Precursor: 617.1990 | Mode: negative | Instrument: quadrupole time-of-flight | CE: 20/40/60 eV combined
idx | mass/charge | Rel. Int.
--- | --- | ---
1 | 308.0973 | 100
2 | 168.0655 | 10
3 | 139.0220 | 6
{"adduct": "[2M-H]-", "neutral_mass": "309.1035", "formula": "C15H19NO4S", "fragments": "308.0973 C15H18NO4S-; 168.0655 C8H10NO3-; 139.0220 C7H7OS-", "smiles": "O=C(NC1CCC(C(=O)O)CC1)c1cc2c(s1)CCOC2"}
